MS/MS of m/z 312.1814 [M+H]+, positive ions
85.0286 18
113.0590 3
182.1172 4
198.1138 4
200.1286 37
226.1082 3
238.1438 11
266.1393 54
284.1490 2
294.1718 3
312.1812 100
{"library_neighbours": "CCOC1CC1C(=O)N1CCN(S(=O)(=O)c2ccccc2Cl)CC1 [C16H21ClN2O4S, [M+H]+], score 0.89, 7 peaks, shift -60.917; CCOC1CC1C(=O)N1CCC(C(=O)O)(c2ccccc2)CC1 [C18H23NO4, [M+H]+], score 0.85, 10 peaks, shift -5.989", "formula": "C16H25NO5", "neutral_losses": "C2H6O (ethanol) to 266.1393", "rdbe": "5", "name": "(2S)-2-[1-(2-ethoxycyclopropanecarbonyl)piperidin-4-yl]oxolane-3-carboxylic acid", "smiles": "C1CN(C(=O)C2CC2OCC)CCC1C1OCCC1C(=O)O", "instrument": "Bruker timsTOF Pro 2", "collision_energy": "20 eV", "ccs": "175.6"}
